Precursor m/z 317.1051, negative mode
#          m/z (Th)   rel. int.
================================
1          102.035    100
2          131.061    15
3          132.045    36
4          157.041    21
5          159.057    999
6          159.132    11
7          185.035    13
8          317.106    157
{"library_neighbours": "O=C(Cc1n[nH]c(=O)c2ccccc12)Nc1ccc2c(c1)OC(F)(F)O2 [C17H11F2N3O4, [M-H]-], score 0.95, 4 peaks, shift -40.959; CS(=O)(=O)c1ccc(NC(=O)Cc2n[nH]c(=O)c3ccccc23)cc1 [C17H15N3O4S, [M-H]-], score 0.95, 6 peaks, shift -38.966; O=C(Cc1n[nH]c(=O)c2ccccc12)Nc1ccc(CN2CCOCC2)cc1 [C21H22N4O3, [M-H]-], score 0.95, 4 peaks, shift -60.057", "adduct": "[M-H]-", "formula": "C18H14N4O2", "smiles": "Cc1ccc(C#N)cc1NC(=O)Cc1n[nH]c(=O)c2ccccc12", "instrument": "Bruker timsTOF Pro 2", "collision_energy": "stepped 20/40/60 eV", "ccs": "175.1"}
